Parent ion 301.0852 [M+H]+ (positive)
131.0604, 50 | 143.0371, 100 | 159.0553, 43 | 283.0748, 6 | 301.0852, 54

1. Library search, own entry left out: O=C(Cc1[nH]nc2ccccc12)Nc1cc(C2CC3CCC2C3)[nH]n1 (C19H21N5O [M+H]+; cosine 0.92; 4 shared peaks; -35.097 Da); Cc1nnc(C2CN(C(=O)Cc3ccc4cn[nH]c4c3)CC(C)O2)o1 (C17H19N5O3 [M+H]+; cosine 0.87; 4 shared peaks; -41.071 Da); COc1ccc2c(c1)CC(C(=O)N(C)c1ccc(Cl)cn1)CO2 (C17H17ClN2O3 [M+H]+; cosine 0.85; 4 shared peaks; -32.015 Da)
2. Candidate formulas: C15H13ClN4O (+0.4 ppm), C10H10F2N6O3 (-1.1 ppm), C20H12O3 (-2.4 ppm), C14H17ClO5 (+4.9 ppm); 27 CHNOPSFCl formulas within 5 ppm
3. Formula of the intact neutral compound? C15H13ClN4O
4. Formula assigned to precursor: C15H14ClN4O+
5. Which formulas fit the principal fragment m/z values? 283.0748 C15H12ClN4+, 159.0553 C9H7N2O+, 143.0371 C6H8ClN2+, 131.0604 C8H7N2+
6. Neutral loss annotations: H2O (water) to 283.0748
7. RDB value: 11
8. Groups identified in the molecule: amide; pyridine; aryl chloride
9. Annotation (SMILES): O=C(Cc1c[nH]c2ncccc12)NCc1cc(Cl)ccn1
10. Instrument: Orbitrap ID-X
11. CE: 20% (normalized)
